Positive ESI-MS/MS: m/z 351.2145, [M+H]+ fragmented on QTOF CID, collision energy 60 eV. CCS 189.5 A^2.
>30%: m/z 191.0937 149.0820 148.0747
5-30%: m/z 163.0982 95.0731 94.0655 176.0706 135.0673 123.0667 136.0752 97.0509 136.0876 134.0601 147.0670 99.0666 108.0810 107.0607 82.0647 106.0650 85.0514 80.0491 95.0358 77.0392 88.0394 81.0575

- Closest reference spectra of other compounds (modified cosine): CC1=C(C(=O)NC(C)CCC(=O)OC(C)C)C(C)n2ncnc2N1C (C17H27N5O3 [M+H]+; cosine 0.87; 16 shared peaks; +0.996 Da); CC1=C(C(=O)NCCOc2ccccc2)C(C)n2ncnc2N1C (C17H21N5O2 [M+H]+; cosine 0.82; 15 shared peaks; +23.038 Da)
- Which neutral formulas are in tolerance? C16H26N6O3 (+1.7 ppm), C21H31FOS (-2.1 ppm), C14H28F2N6S (+2.3 ppm), C18H35ClO2S (+7.4 ppm), C11H24F2N10O (-8.7 ppm); 31 CHNOPSFCl formulas within 10 ppm
- Composition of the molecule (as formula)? C16H26N6O3
- Enter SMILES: CC1=C(C(=O)NCCNC(=O)OC(C)(C)C)C(C)n2ncnc2N1C
